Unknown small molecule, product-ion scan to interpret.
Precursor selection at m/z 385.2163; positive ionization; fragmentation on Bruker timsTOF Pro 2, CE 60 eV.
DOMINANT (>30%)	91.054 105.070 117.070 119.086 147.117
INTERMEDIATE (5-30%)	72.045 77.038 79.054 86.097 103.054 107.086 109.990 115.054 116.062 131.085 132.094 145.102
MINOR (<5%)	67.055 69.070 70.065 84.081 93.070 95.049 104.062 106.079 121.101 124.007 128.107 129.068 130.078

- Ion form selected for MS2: [M+H]+
- Neutral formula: C19H32N2O4S
- Translate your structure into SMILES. C(CC(C)C)(NS(=O)(=O)c1c(C)c(C)c(C)c(C)c1C)C(=O)NCCO
